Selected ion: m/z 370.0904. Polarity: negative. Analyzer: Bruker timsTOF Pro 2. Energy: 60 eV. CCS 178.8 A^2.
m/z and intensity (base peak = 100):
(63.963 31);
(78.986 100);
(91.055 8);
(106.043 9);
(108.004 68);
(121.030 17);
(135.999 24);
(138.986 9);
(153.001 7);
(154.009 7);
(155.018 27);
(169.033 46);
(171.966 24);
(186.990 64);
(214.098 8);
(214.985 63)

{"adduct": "[M-H]-", "neutral_mass": "371.0973", "candidate_formulas": "C15H21N3O4S2 (+0.9 ppm), C15H19ClFN5OS (-1.6 ppm), C16H14FN7OS (+3.3 ppm), C12H17N7O5S (-9.5 ppm); 120 CHNOPSFCl formulas within 10 ppm", "formula": "C15H21N3O4S2", "groups": "sulfone, sulfonamide, benzene ring, pyrazole", "name": "N-(1-ethyl-3,5-dimethyl-1H-pyrazol-4-yl)-5-methanesulfonyl-2-methylbenzene-1-sulfonamide", "smiles": "CCn1nc(C)c(NS(=O)(=O)c2cc(S(C)(=O)=O)ccc2C)c1C"}
